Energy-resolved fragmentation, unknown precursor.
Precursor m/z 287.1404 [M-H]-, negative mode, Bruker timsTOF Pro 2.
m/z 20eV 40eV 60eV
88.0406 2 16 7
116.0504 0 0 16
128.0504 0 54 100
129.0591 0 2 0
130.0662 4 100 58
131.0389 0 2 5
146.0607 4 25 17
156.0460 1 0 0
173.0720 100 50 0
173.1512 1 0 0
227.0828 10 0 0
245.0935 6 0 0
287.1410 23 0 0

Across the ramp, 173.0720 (C10H9N2O-) is the base peak at the low end and 128.0504 (C9H6N-) at the high end.
Main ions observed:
227.0828 C13H11N2O2-; 173.0720 C10H9N2O-; 130.0662 C9H8N-; 128.0504 C9H6N-; 116.0504 C8H6N-; 88.0406 C3H6NO2-
Empirical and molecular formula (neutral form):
C16H20N2O3
Which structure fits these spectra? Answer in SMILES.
CC(C)OC(=O)CCNC(=O)Cc1c[nH]c2ccccc12
Name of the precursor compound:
propan-2-yl 3-[2-(1H-indol-3-yl)acetamido]propanoate
